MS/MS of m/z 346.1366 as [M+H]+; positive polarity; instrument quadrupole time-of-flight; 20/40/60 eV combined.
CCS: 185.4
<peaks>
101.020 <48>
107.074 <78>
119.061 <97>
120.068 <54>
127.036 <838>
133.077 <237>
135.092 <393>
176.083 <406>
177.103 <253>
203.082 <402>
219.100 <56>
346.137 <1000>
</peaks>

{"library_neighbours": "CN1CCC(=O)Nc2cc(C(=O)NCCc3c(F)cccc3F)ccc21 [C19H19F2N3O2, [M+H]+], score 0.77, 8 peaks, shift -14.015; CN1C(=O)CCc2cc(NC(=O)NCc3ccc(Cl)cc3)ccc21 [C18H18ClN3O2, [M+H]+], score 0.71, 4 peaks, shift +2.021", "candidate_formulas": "C18H17F2N3O2 (+1.3 ppm), C13H15N9O3 (-1.3 ppm), C14H13F2N9 (+9.1 ppm), C16H25FNO2PS (-10.0 ppm); 67 CHNOPSFCl formulas within 10 ppm", "formula": "C18H17F2N3O2", "smiles": "CN1CCC(=O)Nc2cc(C(=O)NCc3cc(F)ccc3F)ccc21"}
